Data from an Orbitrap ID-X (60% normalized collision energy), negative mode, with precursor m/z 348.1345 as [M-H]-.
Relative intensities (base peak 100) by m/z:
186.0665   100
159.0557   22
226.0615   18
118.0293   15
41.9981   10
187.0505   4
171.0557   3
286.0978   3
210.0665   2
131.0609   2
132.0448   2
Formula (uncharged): C20H19N3O3
Please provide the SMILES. COc1ccccc1CCC(=O)Nc1cnc(-c2cccc(O)c2)nc1
